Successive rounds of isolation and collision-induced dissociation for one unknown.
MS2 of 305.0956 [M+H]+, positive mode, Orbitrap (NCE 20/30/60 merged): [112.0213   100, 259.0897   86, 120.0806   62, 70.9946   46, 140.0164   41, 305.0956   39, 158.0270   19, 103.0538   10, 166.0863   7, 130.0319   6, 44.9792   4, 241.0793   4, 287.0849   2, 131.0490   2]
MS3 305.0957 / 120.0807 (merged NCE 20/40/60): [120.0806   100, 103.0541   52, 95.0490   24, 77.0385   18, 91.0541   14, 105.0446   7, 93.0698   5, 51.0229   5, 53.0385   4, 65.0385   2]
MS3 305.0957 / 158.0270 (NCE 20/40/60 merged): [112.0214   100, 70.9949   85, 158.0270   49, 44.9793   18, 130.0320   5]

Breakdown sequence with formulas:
C15H17N2O3S+, minus C7H7NO3S gives C8H10N+
Formula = C15H16N2O3S
Smiles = Cc1nc(CC(=O)NC(Cc2ccccc2)C(=O)O)cs1
Name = EiM08-15093
